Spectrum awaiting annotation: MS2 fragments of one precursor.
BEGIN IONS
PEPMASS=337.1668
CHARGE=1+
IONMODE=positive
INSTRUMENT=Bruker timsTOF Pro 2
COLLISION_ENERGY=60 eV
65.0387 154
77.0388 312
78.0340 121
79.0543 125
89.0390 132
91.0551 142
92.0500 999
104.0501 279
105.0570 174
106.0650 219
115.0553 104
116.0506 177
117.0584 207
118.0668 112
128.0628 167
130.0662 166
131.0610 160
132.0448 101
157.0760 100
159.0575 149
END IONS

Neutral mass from [M+H]+: 337.1668 - 1.0073 = 336.1595 Da.
Taking C19H20N4O2 from the 43 candidates at 10 ppm (+2.7 ppm error, RDBE 12).
With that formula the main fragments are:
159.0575 C9H7N2O+, loss of C10H14N2O
157.0760 C10H9N2+, loss of C9H12N2O2
131.0610 C8H7N2+, loss of C11H14N2O2
92.0500 C6H6N+, loss of C13H15N3O2
78.0340 C5H4N+, loss of C14H17N3O2
77.0388 C6H5+, loss of C13H16N4O2
In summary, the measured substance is CCCc1noc2nc(C3CC3)cc(C(=O)Nc3ncccc3C)c12, of composition C19H20N4O2.
